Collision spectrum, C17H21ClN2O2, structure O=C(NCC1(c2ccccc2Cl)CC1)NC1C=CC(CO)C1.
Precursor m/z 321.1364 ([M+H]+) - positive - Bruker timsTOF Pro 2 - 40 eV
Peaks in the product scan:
77.040 146 C6H5+
79.055 281 C6H7+
125.016 413 C7H6Cl+
129.070 127 C10H9+
130.078 249 C10H10+
140.027 173
165.047 210 C10H10Cl+
182.074 999 C10H13ClN+
